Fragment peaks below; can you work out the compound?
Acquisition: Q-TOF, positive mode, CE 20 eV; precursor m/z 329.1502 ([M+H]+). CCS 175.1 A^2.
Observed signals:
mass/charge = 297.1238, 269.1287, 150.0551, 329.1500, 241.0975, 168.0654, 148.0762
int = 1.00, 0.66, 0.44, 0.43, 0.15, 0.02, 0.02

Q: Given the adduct [M+H]+, what is the neutral mass? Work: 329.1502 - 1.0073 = 328.1429 Da.
Within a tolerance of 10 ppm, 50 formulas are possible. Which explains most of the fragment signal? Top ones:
C10H22ClFN6O3 +1.0 ppm, 79%
C9H22FN6O4P +1.5 ppm, 79%
C18H20N2O4 +1.9 ppm, 100%
Best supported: C18H20N2O4, mass error +1.9 ppm, RDBE 10.
Key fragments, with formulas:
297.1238 C17H17N2O3+, loss of methanol (CH4O)
269.1287 C16H17N2O2+, loss of C2H4O2
241.0975 C14H13N2O2+, loss of C4H8O2
150.0551 C8H8NO2+, loss of C10H13NO2
For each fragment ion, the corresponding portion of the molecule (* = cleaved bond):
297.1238 *C(=O)c1ccccc1N(CC)C(=O)c1coc(C2CCC2)n1
269.1287 *c1ccccc1N(CC)C(=O)c1coc(C2CCC2)n1
241.0975 *c1ccccc1N(*)C(=O)c1coc(C2CCC2)n1
150.0551 *C(=O)c1coc(C2CCC2)n1
Identified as methyl 2-(N-ethyl-2-cyclobutyl-1,3-oxazole-4-amido)benzoate (C18H20N2O4); SMILES: CCN(C(=O)c1coc(C2CCC2)n1)c1ccccc1C(=O)OC
